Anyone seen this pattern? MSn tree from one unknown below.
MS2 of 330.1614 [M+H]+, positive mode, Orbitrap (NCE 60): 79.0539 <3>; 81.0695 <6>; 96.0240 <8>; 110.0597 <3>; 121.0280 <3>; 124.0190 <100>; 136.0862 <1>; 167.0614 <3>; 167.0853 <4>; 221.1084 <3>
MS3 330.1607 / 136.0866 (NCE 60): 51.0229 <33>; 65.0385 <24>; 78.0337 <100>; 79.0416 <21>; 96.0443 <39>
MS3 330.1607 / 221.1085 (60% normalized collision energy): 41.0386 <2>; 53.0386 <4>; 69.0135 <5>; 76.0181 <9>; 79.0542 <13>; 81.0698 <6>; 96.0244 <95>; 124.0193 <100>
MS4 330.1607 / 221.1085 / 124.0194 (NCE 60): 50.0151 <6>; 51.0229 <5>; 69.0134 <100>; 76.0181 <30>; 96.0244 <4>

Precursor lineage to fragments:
C18H21FN3O2+, minus C6H7NO gives C12H14FN2O+, minus C6H11N gives C6H3FNO+
Question: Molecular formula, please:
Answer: C18H20FN3O2
Question: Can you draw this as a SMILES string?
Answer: Cc1cccc(OCC2CCCN(C(=O)c3ccncc3F)C2)n1
